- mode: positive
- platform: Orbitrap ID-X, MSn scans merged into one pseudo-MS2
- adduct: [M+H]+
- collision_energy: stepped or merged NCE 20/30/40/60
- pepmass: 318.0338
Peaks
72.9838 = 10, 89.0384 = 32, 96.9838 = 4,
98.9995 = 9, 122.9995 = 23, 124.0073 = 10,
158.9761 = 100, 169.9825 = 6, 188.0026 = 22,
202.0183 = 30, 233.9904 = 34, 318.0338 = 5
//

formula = C11H13Cl2N5S
smiles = c1(SCCNCc2c(Cl)cccc2Cl)nnnn1C
